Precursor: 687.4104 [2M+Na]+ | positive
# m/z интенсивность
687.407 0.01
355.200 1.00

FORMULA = C19H28N2O3
FRAGMENTS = 355.200 C19H28N2NaO3+
INSTRUMENT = Bruker timsTOF Pro 2
COLLISION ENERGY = 20 eV
CCS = 278.1
